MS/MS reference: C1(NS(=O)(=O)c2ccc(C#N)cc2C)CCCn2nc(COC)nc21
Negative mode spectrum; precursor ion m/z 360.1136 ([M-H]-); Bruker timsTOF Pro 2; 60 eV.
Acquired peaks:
{80.0263, 67} C3H2N3-;
{81.0338, 12};
{82.0410, 7} C3H4N3-;
{112.0525, 100} C4H6N3O-;
{116.0511, 66} C8H6N-;
{131.0370, 9};
{131.0619, 61};
{132.0458, 38};
{134.0075, 6} C7H4NS-;
{162.0030, 5} C8H4NOS-
Ion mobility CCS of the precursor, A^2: 181.3
